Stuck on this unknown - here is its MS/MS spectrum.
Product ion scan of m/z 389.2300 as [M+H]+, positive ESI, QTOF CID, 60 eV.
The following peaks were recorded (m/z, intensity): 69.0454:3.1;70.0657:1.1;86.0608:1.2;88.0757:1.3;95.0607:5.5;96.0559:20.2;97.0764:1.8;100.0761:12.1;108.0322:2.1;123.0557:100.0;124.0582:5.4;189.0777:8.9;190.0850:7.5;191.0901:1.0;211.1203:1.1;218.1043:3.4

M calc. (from [M+H]+): 389.2300 - 1.0073 = 388.2227 Da
Against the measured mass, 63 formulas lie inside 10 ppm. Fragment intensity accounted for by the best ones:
C19H28N6O3 +1.1 ppm, 100%
C16H29FN6O4 -1.8 ppm, 96%
C17H25FN10 -5.3 ppm, 96%
For C19H28N6O3, m/z 86.0608 corresponds to C4H8NO+; C17H25FN10 offers no such fragment.
Assigned: C19H28N6O3; ppm error +1.1; rings + double bonds 9.
Annotated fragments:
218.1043 C10H12N5O+, loss of C9H17NO2
189.0777 C9H9N4O+, loss of C10H20N2O2
123.0557 C6H7N2O+, loss of C13H22N4O2
100.0761 C5H10NO+, loss of C14H19N5O2; methylene-morpholinium
96.0559 C4H6N3+, loss of C15H23N3O3
95.0607 C5H7N2+, loss of C14H22N4O3
69.0454 C3H5N2+, loss of C16H24N4O3
Output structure CCc1c(C(=O)Nc2cnn(CC(=O)N3CCOCC3)c2)cnn1C(C)(C)C, formula C19H28N6O3.
